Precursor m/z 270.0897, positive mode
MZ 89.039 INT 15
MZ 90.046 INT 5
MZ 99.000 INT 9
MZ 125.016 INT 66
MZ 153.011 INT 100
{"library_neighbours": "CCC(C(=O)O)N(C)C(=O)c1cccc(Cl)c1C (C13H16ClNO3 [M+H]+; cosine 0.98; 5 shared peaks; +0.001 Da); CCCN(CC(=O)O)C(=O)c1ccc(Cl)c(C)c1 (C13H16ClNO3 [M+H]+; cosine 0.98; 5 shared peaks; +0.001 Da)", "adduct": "[M+H]+", "formula": "C13H16ClNO3", "rdbe": "6", "smiles": "Cc1c(Cl)cccc1C(=O)NC(C(=O)O)C(C)C", "instrument": "Bruker timsTOF Pro 2", "collision_energy": "20/40/60 eV combined", "ccs": "228.1"}
